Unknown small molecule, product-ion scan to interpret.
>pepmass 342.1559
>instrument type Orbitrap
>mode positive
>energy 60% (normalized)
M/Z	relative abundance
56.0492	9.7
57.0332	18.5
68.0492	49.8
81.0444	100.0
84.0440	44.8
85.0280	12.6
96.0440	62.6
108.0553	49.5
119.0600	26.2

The [M+H]+ assignment implies a neutral mass of 342.1559 - 1.0073 = 341.1486 Da.
There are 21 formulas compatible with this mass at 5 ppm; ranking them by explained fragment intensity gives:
C17H19N5O3 -0.5 ppm, 100%
C11H20N9O2P +2.5 ppm, 100%
C14H20FN5O4 -3.8 ppm, 100%
C12H20ClN9O +2.0 ppm, 97%
C12H19F4N5O2 +3.3 ppm, 93%
Equal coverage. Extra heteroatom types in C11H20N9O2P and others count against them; C17H19N5O3 stands (-0.5 ppm, RDBE 11).
Explained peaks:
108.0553 C5H6N3+, loss of C12H14N2O3
96.0440 C5H6NO+, loss of C12H14N4O2
84.0440 C4H6NO+, loss of C13H14N4O2
81.0444 C4H5N2+, loss of C13H15N3O3
68.0492 C4H6N+, loss of C13H14N4O3
These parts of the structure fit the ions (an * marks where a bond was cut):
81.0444 *Cn1cccn1
Annotation: COC(=O)C(C)(Cn1cnc2ccccc21)NC(=O)Cn1cccn1, C17H19N5O3
The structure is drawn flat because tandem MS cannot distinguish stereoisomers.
